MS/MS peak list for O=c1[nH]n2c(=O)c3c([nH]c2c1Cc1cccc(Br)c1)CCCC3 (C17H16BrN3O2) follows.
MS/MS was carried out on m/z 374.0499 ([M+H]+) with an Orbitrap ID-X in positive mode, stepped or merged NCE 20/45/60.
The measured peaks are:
mz,intensity
168.9647,24
177.0530,4
190.0609,37
204.0766,17
205.0846,100
218.0924,4
374.0501,45
